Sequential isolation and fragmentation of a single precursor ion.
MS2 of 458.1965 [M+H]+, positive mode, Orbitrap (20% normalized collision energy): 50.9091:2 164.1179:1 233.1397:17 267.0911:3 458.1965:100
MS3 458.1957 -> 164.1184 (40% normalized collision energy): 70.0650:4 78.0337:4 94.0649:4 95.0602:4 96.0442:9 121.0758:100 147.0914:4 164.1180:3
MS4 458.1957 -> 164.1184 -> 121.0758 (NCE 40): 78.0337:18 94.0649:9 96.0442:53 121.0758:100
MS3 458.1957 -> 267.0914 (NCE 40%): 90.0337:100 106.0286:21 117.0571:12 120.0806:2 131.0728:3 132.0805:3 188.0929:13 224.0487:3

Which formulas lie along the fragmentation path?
C21H28N7O3S+ -(C12H14N4O3S)-> C9H14N3+ -(C2H5N)-> C7H9N2+
Formula	C21H27N7O3S
Smiles	CC(C)n1nnc2cc(S(=O)(=O)N(C)CC(=O)N3CCN(c4ccccn4)CC3)ccc21
